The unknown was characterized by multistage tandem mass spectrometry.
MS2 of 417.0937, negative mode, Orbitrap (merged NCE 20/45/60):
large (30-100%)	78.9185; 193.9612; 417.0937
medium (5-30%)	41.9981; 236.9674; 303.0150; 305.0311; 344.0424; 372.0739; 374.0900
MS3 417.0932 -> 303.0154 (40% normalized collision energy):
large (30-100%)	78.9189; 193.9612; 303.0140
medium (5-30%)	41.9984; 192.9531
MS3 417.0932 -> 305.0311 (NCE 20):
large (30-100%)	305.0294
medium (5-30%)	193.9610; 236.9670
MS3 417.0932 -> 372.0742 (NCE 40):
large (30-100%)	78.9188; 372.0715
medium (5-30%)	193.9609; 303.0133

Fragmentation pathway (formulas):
C19H22BrN4O2- -(C5H10N2O)-> C14H12BrN2O-
C19H22BrN4O2- -(C5H8N2O)-> C14H14BrN2O-
C19H22BrN4O2- -(CH3NO)-> C18H19BrN3O-
- Adduct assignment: [M-H]-
- Elemental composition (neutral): C19H23BrN4O2
- Can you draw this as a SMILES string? NC(=O)C1CCCN1C1CCN(C(=O)c2cc3c(Br)cccc3[nH]2)CC1
- Any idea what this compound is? 1-[1-(4-bromo-1H-indole-2-carbonyl)piperidin-4-yl]pyrrolidine-2-carboxamide
